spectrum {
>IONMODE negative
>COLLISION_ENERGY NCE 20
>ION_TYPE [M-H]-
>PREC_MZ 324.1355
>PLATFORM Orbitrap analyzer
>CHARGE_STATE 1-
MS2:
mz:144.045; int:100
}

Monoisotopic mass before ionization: 325.1426
Deduce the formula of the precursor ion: C18H18N3O3-
Elemental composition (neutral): C18H19N3O3
What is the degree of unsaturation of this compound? 11
Anyone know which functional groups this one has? amide, alcohol, benzene ring
Propose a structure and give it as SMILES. Cn1cccc1C(O)CCNC(=O)c1cc(-c2ccccc2)on1
